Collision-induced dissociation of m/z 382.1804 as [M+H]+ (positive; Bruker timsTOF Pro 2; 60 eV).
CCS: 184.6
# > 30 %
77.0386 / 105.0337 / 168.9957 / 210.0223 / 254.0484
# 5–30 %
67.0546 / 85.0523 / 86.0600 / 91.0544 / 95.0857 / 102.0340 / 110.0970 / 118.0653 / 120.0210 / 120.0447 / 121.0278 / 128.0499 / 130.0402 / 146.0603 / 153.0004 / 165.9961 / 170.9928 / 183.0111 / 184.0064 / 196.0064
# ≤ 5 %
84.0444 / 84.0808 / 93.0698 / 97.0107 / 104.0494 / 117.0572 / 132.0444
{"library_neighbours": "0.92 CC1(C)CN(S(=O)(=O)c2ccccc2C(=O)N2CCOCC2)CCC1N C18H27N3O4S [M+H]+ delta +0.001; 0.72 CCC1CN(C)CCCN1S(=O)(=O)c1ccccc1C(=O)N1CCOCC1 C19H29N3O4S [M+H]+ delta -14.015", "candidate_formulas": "C18H27N3O4S (+2.4 ppm), C14H27N3O9 (-4.2 ppm), C10H23F4N7O4 (-4.3 ppm), C16H26F3N3O2S (+8.8 ppm); 71 CHNOPSFCl formulas within 10 ppm", "formula": "C18H27N3O4S", "fragments": "254.0484 C11H12NO4S+, 210.0223 C9H8NO3S+, 168.9957 C7H5O3S+, 105.0337 C7H5O+, 77.0386 C6H5+", "smiles": "NCCC1CCCCN1S(=O)(=O)c1ccccc1C(=O)N1CCOCC1", "name": "2-{1-[2-(morpholine-4-carbonyl)benzenesulfonyl]piperidin-2-yl}ethan-1-amine"}
